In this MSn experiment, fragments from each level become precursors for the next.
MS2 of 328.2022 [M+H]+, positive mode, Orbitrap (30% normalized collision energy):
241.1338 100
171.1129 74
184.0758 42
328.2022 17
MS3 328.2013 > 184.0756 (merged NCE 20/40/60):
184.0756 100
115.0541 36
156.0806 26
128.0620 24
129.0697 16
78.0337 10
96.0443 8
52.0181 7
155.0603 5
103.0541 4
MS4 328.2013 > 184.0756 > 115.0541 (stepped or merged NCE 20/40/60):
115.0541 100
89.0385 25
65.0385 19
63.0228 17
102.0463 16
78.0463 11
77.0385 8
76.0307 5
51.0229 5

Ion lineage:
C19H26N3O2+ -(C7H16N2O)-> C12H10NO+
formula	C19H25N3O2
smiles	Cn1cc(-c2ccccc2)cc1C(=O)NCCCN1CCOCC1
name	1-METHYL-N-[3-(MORPHOLIN-4-YL)PROPYL]-4-PHENYL-1H-PYRROLE-2-CARBOXAMIDE
